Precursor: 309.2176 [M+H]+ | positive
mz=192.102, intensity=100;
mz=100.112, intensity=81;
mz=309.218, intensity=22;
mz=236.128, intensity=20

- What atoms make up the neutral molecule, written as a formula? C17H28N2O3
- What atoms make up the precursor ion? C17H29N2O3+
- Major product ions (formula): 236.128 C13H18NO3+; 192.102 C11H14NO2+; 100.112 C6H14N+
- Which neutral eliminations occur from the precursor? C4H11N (diethylamine) to 236.128
- SMILES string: CCCCOc1cc(C(=O)OCCN(CC)CC)ccc1N
- Known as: Oxybuprocaine
- Instrument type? Orbitrap ID-X
- Which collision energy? 20% (normalized)
